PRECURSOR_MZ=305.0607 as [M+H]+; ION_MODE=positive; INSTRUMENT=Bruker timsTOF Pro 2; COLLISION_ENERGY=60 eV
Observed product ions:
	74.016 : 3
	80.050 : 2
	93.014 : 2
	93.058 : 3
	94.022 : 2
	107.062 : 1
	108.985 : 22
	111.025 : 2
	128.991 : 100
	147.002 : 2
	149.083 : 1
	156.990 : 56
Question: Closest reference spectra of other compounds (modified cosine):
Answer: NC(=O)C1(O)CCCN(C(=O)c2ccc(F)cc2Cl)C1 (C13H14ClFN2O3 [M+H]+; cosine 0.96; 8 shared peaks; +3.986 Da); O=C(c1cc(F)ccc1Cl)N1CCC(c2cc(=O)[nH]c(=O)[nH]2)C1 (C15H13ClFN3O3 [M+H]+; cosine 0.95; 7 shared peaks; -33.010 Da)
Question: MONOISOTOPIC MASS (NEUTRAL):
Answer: 304.0527
Question: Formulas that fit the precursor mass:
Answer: C14H10ClFN4O (+2.3 ppm), C9H18FO6PS (-3.8 ppm), C13H14ClFO5 (+6.7 ppm); 73 CHNOPSFCl formulas within 10 ppm
Question: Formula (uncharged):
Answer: C14H10ClFN4O
Question: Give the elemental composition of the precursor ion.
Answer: C14H11ClFN4O+
Question: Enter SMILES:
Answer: c1cc(Cl)c(C(=O)Nc2nnc3cc(C)ccn23)cc1F
